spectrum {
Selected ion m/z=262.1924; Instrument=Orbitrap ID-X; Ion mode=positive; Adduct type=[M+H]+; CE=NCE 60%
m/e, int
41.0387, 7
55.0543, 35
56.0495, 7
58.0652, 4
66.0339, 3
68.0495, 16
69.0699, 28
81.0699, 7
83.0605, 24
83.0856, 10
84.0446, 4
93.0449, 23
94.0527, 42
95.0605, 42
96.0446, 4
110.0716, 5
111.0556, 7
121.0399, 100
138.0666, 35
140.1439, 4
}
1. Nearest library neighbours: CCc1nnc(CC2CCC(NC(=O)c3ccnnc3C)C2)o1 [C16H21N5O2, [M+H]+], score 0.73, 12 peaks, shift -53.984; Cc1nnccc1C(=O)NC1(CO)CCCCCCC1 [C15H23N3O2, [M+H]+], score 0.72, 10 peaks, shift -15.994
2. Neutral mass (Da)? 261.1841
3. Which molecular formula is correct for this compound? C15H23N3O
4. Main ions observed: 138.0666 C6H8N3O+, 121.0399 C6H5N2O+, 95.0605 C5H7N2+, 94.0527 C5H6N2+, 93.0449 C5H5N2+, 69.0699 C5H9+, 68.0495 C4H6N+, 55.0543 C4H7+
5. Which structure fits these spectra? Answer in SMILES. CCC(NC(=O)Cc1cncnc1)C1CCCCC1
